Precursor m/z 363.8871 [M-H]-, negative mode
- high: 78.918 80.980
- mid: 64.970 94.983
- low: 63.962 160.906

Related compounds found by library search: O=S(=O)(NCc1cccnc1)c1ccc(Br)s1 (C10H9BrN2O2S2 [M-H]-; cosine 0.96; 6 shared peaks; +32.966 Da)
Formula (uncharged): C11H9BrClNO2S2
Peak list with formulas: 160.906 C4H2BrS-, 80.980 C4HS-, 78.918 Br-, 64.970 HO2S-
What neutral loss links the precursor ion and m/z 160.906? C7H6ClNO2S
Molecular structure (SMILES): O=S(=O)(NCc1ccc(Cl)cc1)c1ccc(Br)s1
Which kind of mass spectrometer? Orbitrap ID-X
Collision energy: NCE 60%
